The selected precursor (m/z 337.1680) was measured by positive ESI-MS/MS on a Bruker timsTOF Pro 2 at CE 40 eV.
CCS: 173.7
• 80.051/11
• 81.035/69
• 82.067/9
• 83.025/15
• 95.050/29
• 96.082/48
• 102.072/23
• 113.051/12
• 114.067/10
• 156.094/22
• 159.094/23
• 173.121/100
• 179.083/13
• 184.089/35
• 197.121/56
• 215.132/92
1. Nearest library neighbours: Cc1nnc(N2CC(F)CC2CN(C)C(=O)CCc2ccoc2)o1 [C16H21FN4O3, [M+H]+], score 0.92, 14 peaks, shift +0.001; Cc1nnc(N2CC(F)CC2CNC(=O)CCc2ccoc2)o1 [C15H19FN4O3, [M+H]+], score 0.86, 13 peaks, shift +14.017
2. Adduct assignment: [M+H]+
3. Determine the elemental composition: C16H21FN4O3
4. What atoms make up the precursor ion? C16H22FN4O3+
5. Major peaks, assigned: 215.132 C9H16FN4O+, 197.121 C9H14FN4+, 184.089 C8H11FN3O+, 173.121 C7H14FN4+, 96.082 C6H10N+
6. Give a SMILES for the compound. C(CC(=O)N(C)CC1CC(F)CN1c1nnc(C)o1)c1ccco1
